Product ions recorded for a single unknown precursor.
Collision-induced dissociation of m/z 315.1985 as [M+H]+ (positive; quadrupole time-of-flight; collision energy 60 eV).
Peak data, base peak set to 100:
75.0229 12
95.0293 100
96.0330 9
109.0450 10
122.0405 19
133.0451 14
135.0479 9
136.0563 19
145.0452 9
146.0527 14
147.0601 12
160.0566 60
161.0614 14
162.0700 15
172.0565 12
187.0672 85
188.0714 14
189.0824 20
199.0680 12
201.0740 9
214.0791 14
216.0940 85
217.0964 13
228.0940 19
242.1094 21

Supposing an [M+H]+ ion, M works out to 315.1985 - 1.0073 = 314.1912 Da.
The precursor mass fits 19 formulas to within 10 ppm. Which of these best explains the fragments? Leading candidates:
C18H23FN4 +1.7 ppm, 88%
C8H21F3N10 +3.0 ppm, 62%
C10H27FN6O2S +3.8 ppm, 48%
C18H23FN4 (+1.7 ppm, RDBE 9) gives the best fit to the product ions.
Can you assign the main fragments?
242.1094 C14H13FN3+, loss of C4H11N
228.0940 C13H11FN3+, loss of C5H13N
216.0940 C12H11FN3+, loss of C6H13N
214.0791 C12H9FN3+, loss of C6H15N
199.0680 C12H8FN2+, loss of C6H16N2
189.0824 C11H10FN2+, loss of C7H14N2
187.0672 C11H8FN2+, loss of C7H16N2
95.0293 C6H4F+, loss of C12H20N4
75.0229 C6H3+, loss of C12H21FN4
We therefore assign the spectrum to CCNC1CCN(c2nnc(-c3cccc(F)c3)cc2C)CC1, a compound of formula C18H23FN4.
